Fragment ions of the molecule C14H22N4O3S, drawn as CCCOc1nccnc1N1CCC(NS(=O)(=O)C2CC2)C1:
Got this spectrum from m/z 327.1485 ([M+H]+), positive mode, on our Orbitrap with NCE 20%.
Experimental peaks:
m/z 164.0816 <0.028> (C8H10N3O+), 206.1287 <0.024> (C11H16N3O+), 285.1019 <0.258> (C11H17N4O3S+), 327.1486 <1.000> (C14H23N4O3S+)
